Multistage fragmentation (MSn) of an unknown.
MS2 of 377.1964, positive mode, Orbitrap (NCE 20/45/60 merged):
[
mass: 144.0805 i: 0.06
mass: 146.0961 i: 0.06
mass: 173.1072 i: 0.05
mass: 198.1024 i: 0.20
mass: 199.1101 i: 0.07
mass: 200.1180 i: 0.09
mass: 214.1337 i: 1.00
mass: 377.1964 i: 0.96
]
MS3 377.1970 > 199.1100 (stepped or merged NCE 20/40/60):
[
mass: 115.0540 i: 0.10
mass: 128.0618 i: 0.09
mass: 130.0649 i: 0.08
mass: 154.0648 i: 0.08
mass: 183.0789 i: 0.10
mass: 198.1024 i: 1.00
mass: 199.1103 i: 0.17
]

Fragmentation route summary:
C22H25N4O2+ -(C10H12NO2)-> C12H13N3+
ADDUCT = [M+H]+
FORMULA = C22H24N4O2
SMILES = CC(=O)c1cccc(NC(=O)Cn2cc(-c3ccc(C)cc3)c(N(C)C)n2)c1
